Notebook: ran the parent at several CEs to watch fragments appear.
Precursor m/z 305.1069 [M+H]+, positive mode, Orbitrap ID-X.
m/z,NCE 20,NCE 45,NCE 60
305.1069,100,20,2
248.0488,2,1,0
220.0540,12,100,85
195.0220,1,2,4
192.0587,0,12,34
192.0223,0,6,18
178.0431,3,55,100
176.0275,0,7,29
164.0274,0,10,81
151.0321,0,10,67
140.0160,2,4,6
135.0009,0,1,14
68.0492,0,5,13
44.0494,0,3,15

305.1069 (C14H17N4O2S+) is most intense at low collision energy but is overtaken by 178.0431 (C8H8N3S+) at high collision energy.
FRAGMENTS	220.0540 C10H10N3OS+; 192.0587 C9H10N3S+; 192.0223 C8H6N3OS+; 178.0431 C8H8N3S+; 176.0275 C8H6N3S+; 164.0274 C7H6N3S+; 135.0009 C6H3N2S+; 68.0492 C4H6N+
FORMULA	C14H16N4O2S
SMILES	c12ncnc(N3CCOC(C(=O)NC4CC4)C3)c1ccs2
